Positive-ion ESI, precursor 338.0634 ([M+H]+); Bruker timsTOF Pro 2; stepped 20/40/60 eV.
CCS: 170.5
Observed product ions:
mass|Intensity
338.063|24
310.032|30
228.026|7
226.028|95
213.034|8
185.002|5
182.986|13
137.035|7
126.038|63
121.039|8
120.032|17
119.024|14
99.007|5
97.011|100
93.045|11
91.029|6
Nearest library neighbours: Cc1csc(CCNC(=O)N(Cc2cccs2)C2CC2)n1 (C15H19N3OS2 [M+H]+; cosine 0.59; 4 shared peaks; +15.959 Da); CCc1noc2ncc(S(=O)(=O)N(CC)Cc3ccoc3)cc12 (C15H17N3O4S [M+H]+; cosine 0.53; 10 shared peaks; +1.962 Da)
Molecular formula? C14H15N3O3S2
Determine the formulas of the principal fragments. 310.032 C12H12N3O3S2+, 226.028 C8H8N3O3S+, 182.986 C6H3N2O3S+, 126.038 C6H8NS+, 120.032 C6H4N2O+, 119.024 C6H3N2O+, 97.011 C5H5S+, 93.045 C5H5N2+
Resolved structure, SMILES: CCc1noc2ncc(S(=O)(=O)N(C)Cc3ccsc3)cc12
Give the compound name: 3-ethyl-N-methyl-N-[(thiophen-3-yl)methyl]-[1,2]oxazolo[5,4-b]pyridine-5-sulfonamide
